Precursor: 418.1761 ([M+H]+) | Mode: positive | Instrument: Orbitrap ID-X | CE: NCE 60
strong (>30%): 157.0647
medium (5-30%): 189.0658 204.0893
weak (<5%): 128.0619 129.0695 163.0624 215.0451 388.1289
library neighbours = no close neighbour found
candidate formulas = C24H23N3O4 (-0.1 ppm), C12H26F2N7O5P (-3.1 ppm), C18H34Cl2FNO2S (+4.1 ppm); 69 CHNOPSFCl formulas within 5 ppm
formula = C24H23N3O4
smiles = COc1ccc(OC)c(-c2cc(C(=O)NCc3ccc(-c4ccoc4)cc3)n(C)n2)c1
